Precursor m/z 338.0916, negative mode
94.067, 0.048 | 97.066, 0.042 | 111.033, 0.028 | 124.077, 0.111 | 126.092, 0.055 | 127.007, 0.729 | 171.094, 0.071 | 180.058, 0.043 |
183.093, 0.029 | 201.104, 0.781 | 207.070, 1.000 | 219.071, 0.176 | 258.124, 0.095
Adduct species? [M-H]-. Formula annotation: C15H18ClN3O4. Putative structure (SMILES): c1(Cl)cc(C(=O)O)cnc1N1CC2COCCC2(C(=O)NC)C1. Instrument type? Bruker timsTOF Pro 2. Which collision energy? 40 eV. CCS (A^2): 182.5.
